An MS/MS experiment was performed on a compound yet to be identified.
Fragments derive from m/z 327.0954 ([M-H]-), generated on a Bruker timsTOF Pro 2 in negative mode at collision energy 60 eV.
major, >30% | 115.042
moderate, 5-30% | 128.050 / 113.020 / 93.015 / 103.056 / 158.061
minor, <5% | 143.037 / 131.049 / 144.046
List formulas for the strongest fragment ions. 158.061 C10H8NO-, 128.050 C9H6N-, 115.042 C8H5N-, 113.020 C6H3F2-, 93.015 C6H2F-
How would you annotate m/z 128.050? C9H6N-
Elemental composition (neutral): C18H14F2N2O2
Structural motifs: amide, benzene ring, pyridine, aryl fluoride
Report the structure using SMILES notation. Cn1c(C(=O)NCc2ccc(F)c(F)c2)cc2ccccc2c1=O
